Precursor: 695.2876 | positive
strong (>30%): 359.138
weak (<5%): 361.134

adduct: [2M+Na]+
formula: C17H21FN2O4
instrument: Bruker timsTOF Pro 2
collision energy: 60 eV
ccs: 256.6
